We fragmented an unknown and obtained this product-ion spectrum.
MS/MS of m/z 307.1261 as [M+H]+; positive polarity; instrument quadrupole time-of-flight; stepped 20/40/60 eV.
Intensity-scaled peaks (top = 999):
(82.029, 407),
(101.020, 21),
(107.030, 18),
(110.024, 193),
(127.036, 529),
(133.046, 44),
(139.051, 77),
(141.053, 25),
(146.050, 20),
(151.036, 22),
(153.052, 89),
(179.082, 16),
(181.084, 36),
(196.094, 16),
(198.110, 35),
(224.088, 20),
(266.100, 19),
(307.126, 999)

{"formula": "C16H16F2N2O2", "smiles": "Cc1cc(C(=O)N2CCCC(c3cc(F)ccc3F)C2)on1"}
